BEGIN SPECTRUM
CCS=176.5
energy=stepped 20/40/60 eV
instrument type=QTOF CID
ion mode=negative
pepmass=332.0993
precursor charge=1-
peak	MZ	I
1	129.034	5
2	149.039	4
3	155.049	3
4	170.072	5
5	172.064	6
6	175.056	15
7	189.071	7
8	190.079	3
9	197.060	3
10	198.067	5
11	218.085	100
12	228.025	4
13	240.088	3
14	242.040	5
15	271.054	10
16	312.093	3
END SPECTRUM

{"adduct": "[M-H]-", "neutral_mass": "333.1060", "precursor_ion": "C15H15FN5OS-", "fragments": "271.054 C12H9N5OS-; 218.085 C10H9FN5-; 170.072 C10H8N3-", "formula": "C15H16FN5OS", "rdbe": "10", "groups": "amide; thioether; benzene ring; aryl fluoride", "smiles": "C=CCSCC(=O)Nc1cc(-n2nnnc2C2CC2)ccc1F"}
